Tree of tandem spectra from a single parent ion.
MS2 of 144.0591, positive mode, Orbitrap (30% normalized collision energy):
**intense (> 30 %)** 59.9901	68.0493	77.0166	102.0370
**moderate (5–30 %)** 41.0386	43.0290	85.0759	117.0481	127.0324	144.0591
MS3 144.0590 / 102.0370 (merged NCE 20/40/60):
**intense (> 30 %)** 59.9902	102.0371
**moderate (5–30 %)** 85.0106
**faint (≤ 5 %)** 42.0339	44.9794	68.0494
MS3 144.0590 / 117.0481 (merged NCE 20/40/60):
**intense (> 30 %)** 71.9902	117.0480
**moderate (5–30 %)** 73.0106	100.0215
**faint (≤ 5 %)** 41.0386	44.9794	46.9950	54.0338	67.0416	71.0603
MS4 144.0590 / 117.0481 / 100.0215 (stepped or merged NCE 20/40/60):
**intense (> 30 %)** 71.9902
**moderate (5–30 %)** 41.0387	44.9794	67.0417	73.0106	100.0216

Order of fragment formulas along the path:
C5H10N3S+, minus CH2N2 gives C4H8NS+
C5H10N3S+, minus CHN gives C4H9N2S+, minus H3N gives C4H6NS+
1. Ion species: [M+H]+
2. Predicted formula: C5H9N3S
3. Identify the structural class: Organosulfur compounds > Isothioureas
4. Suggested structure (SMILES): N#CCCCSC(=N)N
5. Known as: Kevetrin
